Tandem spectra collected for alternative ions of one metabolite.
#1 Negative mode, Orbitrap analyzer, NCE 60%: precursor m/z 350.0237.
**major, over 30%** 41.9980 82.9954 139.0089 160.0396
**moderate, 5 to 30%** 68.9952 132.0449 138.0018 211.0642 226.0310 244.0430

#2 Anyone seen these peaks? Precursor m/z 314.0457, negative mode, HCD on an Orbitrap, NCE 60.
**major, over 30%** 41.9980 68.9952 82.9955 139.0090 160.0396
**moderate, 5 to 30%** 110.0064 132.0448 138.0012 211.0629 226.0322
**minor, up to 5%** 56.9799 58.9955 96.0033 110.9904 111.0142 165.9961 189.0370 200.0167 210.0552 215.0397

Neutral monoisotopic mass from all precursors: 315.0543 from 350.0237 as [M+Cl]-; 315.0530 from 314.0457 as [M-H]-.
Question: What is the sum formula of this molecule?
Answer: C14H12F3NO2S
Question: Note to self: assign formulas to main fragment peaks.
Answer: from the [M-H]- precursor, 160.0396 C9H6NO2-, 139.0090 C6H5NOS-, 132.0448 C8H6NO-, 68.9952 CF3-, 41.9980 CNO-
Question: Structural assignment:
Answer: O=C(NCC(O)(c1ccccc1)C(F)(F)F)c1ccsc1
